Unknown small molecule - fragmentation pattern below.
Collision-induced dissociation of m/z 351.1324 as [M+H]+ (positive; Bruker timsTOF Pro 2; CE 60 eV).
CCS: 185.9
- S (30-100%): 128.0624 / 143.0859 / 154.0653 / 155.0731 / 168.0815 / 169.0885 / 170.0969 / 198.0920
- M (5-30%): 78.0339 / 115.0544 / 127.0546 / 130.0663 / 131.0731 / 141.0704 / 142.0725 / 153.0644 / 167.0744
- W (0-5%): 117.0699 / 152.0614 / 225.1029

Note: [M+H]+ assumed; M = 351.1324 - 1.0073 = 350.1251 Da.
88 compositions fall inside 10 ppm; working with C18H17F3N2O2 (+2.6 ppm; RDBE 10).
Product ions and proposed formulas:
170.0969 C12H12N+, loss of C6H6F3NO2
169.0885 C12H11N+, loss of C6H7F3NO2
155.0731 C11H9N+, loss of C7H9F3NO2
154.0653 C11H8N+, loss of C7H10F3NO2
78.0339 C5H4N+, loss of C13H14F3NO2
Parts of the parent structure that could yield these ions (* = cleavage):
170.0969 *c1cncc(-c2ccc(C)cc2)c1
169.0885 *c1cncc(-c2ccc(C)cc2)c1
155.0731 *c1ccc(-c2cncc(*)c2)cc1
154.0653 *c1ccc(-c2cncc(*)c2)cc1
Conclusion: 1-[5-(4-methylphenyl)pyridine-3-carbonyl]-3-(trifluoromethyl)pyrrolidin-3-ol, C18H17F3N2O2, Cc1ccc(-c2cncc(C(=O)N3CCC(O)(C(F)(F)F)C3)c2)cc1.
